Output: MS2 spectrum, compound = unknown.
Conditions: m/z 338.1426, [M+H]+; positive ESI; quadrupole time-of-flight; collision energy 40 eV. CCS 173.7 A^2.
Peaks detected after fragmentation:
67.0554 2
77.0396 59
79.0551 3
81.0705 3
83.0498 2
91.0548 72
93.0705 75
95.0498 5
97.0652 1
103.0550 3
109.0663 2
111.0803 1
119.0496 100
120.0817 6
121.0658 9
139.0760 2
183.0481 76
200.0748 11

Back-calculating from [M+H]+, 338.1426 - 1.0073 yields a neutral mass of 337.1353 Da.
Of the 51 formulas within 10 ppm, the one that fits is C17H23NO4S (+1.6 ppm, RDBE 7).
Fragment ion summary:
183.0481 C9H11O2S+, loss of C8H13NO2
119.0496 C8H7O+, loss of C9H17NO3S
93.0705 C7H9+, loss of C10H15NO4S
91.0548 C7H7+, loss of C10H17NO4S; benzyl/tropylium
77.0396 C6H5+, loss of C11H19NO4S; phenyl
Proposed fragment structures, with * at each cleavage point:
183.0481 *Cc1ccccc1CS(C)(=O)=O
77.0396 *c1ccccc1*
The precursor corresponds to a C17H23NO4S species with structure C1CC2(CCO1)CC2C(=O)NCc1ccccc1CS(C)(=O)=O.
